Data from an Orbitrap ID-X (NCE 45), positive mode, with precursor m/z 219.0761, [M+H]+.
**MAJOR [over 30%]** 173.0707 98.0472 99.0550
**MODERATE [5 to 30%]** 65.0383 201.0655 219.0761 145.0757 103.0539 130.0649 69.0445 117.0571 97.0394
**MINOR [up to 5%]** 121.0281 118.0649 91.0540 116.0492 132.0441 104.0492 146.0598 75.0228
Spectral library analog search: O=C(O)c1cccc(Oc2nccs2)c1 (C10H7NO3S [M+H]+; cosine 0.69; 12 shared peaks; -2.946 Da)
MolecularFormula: C11H10N2O3
What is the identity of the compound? 3-[(1-methyl-1h-imidazol-2-yl)oxy]benzoic acid
In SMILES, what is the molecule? c1cc(Oc2nccn2C)cc(C(=O)O)c1
